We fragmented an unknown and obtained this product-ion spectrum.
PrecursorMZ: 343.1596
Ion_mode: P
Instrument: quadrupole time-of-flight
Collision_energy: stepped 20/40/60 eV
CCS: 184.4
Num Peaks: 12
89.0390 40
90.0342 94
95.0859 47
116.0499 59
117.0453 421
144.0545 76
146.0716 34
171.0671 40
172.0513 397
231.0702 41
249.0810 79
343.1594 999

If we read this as [M+H]+, the neutral should be 343.1596 - 1.0073 = 342.1523 Da.
Mass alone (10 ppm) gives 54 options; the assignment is C18H22N4OS, error +2.6 ppm, RDBE 10.
Fragment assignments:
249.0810 C11H13N4OS+, loss of C7H10
231.0702 C11H11N4S+, loss of C7H12O
172.0513 C9H6N3O+, loss of C9H17NS
171.0671 C9H7N4+, loss of C9H16OS
146.0716 C8H8N3+, loss of C10H15NOS
144.0545 C8H6N3+, loss of C10H17NOS
95.0859 C7H11+, loss of C11H12N4OS
Conclusion: 3-{1-thia-4-azaspiro[5.5]undecane-4-carbonyl}cinnolin-4-amine, C18H22N4OS, Nc1c(C(=O)N2CCSC3(CCCCC3)C2)nnc2ccccc12.
